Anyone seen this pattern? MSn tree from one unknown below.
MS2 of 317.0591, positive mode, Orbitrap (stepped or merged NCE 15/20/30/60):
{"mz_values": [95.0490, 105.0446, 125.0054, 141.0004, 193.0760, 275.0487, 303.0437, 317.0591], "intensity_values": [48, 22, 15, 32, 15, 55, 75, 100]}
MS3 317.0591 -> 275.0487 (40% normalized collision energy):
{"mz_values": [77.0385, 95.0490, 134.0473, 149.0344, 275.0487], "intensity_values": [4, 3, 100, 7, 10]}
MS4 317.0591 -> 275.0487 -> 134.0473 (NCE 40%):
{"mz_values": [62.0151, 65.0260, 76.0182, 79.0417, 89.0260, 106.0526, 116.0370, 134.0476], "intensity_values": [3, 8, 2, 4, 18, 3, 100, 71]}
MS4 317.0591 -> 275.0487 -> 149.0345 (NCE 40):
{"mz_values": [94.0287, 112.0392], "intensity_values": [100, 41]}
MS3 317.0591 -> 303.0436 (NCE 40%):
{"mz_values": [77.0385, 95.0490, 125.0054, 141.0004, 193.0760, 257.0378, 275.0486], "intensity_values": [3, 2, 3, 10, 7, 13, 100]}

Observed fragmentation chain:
C15H13N2O4S+ -(C2H2O)-> C13H11N2O3S+ -(C6H5O2S)-> C7H6N2O+
C15H13N2O4S+ -(CH2)-> C14H11N2O4S+
1. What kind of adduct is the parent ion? [M+H]+
2. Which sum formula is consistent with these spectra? C15H12N2O4S
3. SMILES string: COC(=O)c1ccc2c(ccn2S(=O)(=O)c2ccccc2)n1
